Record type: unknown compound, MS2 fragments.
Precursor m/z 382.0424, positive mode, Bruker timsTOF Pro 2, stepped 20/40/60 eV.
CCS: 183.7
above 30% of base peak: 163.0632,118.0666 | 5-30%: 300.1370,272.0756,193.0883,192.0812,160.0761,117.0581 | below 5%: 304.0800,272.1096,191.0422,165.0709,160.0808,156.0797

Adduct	[M+H]+
Formula	C16H15NO6S2
Smiles	CS(=O)(=O)c1ccccc1S(=O)(=O)N1c2ccccc2CC1C(=O)O
